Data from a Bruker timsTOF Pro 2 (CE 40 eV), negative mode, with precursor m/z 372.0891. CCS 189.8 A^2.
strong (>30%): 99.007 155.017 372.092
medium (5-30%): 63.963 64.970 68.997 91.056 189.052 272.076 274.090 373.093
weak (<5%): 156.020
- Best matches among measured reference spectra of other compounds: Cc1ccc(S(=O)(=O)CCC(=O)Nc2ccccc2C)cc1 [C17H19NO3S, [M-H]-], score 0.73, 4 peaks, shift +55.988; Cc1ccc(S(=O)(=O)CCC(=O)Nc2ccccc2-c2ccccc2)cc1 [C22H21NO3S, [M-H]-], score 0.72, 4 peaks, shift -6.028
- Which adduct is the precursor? [M-H]-
- Formula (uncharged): C17H18F3NO3S
- Product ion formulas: 274.090 C15H16NO2S-; 155.017 C7H7O2S-; 99.007 C2H2F3O-; 68.997 CF3-; 64.970 HO2S-; 63.963 O2S-
- Output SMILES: Cc1ccc(S(=O)(=O)NCc2ccc(COCC(F)(F)F)cc2)cc1
